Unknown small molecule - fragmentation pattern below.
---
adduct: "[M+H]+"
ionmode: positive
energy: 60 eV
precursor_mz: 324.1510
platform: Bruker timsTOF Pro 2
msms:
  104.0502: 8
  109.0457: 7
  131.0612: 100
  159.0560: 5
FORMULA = C19H18FN3O
GROUPS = amide, benzene ring, pyridine, aryl fluoride
SMILES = Fc1ccccc1CN(C(=O)Cc1c[nH]c2ncccc12)C1CC1
